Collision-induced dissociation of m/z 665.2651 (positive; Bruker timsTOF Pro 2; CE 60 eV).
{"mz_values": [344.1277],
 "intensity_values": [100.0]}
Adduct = [2M+Na]+
Neutral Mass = 321.1376
Formula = C17H20FNO4
Rdbe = 8
